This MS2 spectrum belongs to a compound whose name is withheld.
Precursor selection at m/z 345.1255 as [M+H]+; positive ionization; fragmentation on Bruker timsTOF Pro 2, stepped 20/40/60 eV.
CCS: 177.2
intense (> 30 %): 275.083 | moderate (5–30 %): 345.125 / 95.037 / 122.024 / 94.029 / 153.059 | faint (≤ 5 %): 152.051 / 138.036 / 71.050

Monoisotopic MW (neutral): 344.1172
Determine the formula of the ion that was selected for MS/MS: C18H18FN2O4+
Top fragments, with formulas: 275.083 C14H12FN2O3+, 153.059 C8H8FNO+, 122.024 C6H4NO2+, 95.037 C5H5NO+
What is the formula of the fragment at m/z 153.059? C8H8FNO+
Which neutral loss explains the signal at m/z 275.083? C4H6O
Which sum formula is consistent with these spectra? C18H17FN2O4
Unsaturation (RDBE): 11
Annotated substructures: amide; benzene ring; pyridine; aryl fluoride
Structure, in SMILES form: O=C(c1ccnc(OC2CCOC2)c1)N1CCOc2cccc(F)c21
What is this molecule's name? 5-fluoro-4-[2-(oxolan-3-yloxy)pyridine-4-carbonyl]-3,4-dihydro-2H-1,4-benzoxazine
